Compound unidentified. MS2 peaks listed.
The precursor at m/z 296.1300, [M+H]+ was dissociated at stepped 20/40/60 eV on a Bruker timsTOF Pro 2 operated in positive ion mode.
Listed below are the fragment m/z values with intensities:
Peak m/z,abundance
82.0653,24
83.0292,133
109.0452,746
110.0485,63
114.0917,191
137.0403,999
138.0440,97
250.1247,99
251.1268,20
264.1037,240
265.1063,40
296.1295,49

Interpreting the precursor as [M+H]+ gives M = 296.1300 - 1.0073, i.e. 295.1227 Da.
Within 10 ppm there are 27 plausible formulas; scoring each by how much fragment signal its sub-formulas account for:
C15H18FNO4 +2.5 ppm, 92%
C13H15F2N5O -5.9 ppm, 79%
C9H19FN5O3P +6.0 ppm, 61%
C15H19ClFN3 -8.2 ppm, 78%
The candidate C15H18FNO4 wins on explained fragment intensity; error +2.5 ppm, RDBE 7.
Proposed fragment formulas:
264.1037 C14H15FNO3+, loss of methanol (CH4O)
250.1247 C14H17FNO2+, loss of formic acid (or H2O + CO) (CH2O2)
137.0403 C8H6FO+, loss of C7H13NO3
114.0917 C6H12NO+, loss of C9H7FO3
109.0452 C7H6F+, loss of C8H13NO4; fluorobenzyl
Structural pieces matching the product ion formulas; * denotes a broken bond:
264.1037 *CC1(C(=O)O)CCCN1C(=O)c1cccc(F)c1C
250.1247 *C1(COC)CCCN1C(=O)c1cccc(F)c1C
137.0403 *C(=O)c1cccc(F)c1C
114.0917 *N1CCCC1(*)COC
It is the C15H18FNO4 compound drawn as C1CN(C(=O)c2cccc(F)c2C)C(COC)(C(=O)O)C1.
